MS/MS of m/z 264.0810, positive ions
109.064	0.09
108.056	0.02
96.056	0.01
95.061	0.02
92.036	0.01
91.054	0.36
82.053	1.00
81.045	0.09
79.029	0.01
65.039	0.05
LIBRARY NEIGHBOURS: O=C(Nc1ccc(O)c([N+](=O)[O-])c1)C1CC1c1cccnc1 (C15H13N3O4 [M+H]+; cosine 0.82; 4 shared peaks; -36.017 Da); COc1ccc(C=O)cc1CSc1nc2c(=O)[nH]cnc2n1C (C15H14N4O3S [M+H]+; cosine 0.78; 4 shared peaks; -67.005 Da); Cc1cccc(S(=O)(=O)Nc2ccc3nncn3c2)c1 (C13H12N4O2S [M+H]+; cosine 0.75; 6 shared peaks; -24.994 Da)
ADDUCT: [M+H]+
CANDIDATE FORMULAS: C10H7F2N7 (+2.4 ppm), C9H11F6NO (-2.9 ppm), C12H13N3O2S (+3.3 ppm), C17H10FNO (-3.5 ppm), C7H14ClN7S (+6.6 ppm); 31 CHNOPSFCl formulas within 10 ppm
FORMULA: C12H13N3O2S
FRAGMENTS: 91.054 C7H7+
DIAGNOSTIC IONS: 91.054 = benzyl/tropylium
SMILES: Nc1ccc(NS(=O)(=O)Cc2ccccc2)cn1
INSTRUMENT: Bruker timsTOF Pro 2
COLLISION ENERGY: 60 eV
CCS: 158.6
